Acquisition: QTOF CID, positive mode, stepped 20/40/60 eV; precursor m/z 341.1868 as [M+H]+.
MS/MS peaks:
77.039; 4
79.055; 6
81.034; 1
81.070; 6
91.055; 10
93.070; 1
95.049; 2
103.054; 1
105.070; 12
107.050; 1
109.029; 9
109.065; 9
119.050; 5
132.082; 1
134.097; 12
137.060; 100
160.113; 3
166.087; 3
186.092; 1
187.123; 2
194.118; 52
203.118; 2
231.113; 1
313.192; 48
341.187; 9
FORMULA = C20H24N2O3
GROUPS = amide; lactam; benzene ring; furan
NAME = 3-benzyl-4-[3-(propan-2-yl)furan-2-carbonyl]-1,4-diazepan-2-one
SMILES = CC(C)c1ccoc1C(=O)N1CCCNC(=O)C1Cc1ccccc1
